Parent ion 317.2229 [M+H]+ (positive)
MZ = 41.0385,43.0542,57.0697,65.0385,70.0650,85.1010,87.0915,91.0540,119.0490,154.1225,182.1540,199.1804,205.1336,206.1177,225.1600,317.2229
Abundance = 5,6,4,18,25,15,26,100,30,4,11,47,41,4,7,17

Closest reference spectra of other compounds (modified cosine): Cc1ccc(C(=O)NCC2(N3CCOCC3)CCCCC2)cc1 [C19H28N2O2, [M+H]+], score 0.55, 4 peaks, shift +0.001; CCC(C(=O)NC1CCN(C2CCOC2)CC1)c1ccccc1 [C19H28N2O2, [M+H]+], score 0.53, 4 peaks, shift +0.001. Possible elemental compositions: C12H28N8S (-0.4 ppm), C19H28N2O2 (+1.7 ppm), C16H29FN2O3 (-1.9 ppm), C9H26F2N8O2 (+3.0 ppm), C17H33O3P (-3.5 ppm); 7 CHNOPSFCl formulas within 5 ppm. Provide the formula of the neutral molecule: C19H28N2O2. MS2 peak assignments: 205.1336 C12H17N2O+; 199.1804 C11H23N2O+; 119.0490 C8H7O+; 91.0540 C7H7+; 87.0915 C4H11N2+; 85.1010 C6H13+; 70.0650 C4H8N+; 65.0385 C5H5+. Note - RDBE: 7. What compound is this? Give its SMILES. CC(C)CC(C)C(=O)NC1CCN(C(=O)C2C=CC=CC=C2)C1. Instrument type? Orbitrap ID-X, MSn scans merged into one pseudo-MS2. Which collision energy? stepped or merged NCE 20/30/40/60.
